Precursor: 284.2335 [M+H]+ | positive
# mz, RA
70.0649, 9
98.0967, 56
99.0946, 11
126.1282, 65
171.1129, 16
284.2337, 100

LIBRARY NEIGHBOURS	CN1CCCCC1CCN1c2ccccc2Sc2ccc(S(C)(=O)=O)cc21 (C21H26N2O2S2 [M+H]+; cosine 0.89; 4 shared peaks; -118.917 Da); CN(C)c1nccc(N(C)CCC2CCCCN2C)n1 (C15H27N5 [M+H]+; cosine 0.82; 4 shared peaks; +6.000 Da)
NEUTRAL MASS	283.2260
CANDIDATE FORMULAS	C15H29N3O2 (+0.9 ppm), C8H26FN9O (+6.3 ppm), C13H28F3N3 (+9.5 ppm)
FORMULA	C15H29N3O2
PRECURSOR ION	C15H30N3O2+
SMILES	O=C(C(C)O)N1CCN(CCC2CCCCN2C)CC1
INSTRUMENT	Bruker timsTOF Pro 2
COLLISION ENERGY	20/40/60 eV combined
CCS	161.3
